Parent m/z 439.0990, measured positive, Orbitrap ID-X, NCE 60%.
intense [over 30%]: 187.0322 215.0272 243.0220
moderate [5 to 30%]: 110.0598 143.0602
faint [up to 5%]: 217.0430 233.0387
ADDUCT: [M+H]+
FORMULA: C22H19ClN4O2S
SMILES: Cc1ccc2nc3sc(C(=O)N4CCN(c5cccc(Cl)c5)CC4)cc3c(=O)n2c1
